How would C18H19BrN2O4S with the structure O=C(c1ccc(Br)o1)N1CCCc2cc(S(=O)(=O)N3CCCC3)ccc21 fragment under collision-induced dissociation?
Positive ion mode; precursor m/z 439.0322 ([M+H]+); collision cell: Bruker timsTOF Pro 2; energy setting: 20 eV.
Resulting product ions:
303.9976 31 C14H11BrNO2+
319.9918 17
367.9598 100 C14H11BrNO4S+
439.0331 41 C18H20BrN2O4S+
Ion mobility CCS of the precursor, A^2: 191.9
